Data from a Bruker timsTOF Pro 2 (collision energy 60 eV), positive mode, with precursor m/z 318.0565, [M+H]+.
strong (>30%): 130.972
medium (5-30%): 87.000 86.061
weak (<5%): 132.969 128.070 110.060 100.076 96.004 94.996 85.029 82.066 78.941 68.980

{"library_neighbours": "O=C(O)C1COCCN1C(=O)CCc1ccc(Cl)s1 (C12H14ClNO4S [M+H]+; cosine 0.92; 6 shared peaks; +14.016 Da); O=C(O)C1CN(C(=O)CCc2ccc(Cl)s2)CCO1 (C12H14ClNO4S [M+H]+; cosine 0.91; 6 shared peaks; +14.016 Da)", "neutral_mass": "317.0489", "formula": "C13H16ClNO4S", "fragments": "130.972 C5H4ClS+, 100.076 C5H10NO+, 86.061 C4H8NO+, 82.066 C5H8N+", "groups": "carboxylic acid, amide, morpholine, thiophene, aryl chloride", "name": "2-{4-[3-(5-chlorothiophen-2-yl)propanoyl]morpholin-2-yl}acetic acid", "smiles": "C(CC(=O)N1CCOC(CC(=O)O)C1)c1ccc(Cl)s1"}
